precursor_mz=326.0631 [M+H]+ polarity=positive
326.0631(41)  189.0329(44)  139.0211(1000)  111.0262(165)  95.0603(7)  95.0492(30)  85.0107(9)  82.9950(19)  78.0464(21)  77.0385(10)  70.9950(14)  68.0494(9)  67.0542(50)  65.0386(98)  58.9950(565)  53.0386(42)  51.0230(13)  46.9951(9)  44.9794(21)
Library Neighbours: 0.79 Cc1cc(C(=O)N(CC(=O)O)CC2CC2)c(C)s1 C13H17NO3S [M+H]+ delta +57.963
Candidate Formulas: C13H15N3O3S2 (+1.0 ppm), C11H16ClNO8 (-1.9 ppm), C10H19ClF3NOS2 (+2.9 ppm), C11H20NO4PS2 (-4.0 ppm), C12H20ClNO3S2 (-4.6 ppm); 42 CHNOPSFCl formulas within 5 ppm
Formula: C13H15N3O3S2
Fragments: 139.0211 C7H7OS+; 111.0262 C6H7S+
Smiles: Cc1scc(C(=O)NS(=O)(=O)c2cnc3n2CCC3)c1C
Instrument: Orbitrap ID-X, MSn scans merged into one pseudo-MS2
Collision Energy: merged NCE 15/20/40/60
